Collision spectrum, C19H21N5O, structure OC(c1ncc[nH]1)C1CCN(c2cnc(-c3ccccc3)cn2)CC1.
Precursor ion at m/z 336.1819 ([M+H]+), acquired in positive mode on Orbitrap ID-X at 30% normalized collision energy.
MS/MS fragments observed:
moz = { 268.1445, 147.0918, 69.0448, 236.1184, 135.0918, 250.1341, 318.1714, 336.1816, 184.0871 };
ab = { 100, 51, 32, 29, 21, 10, 8, 6, 4 };
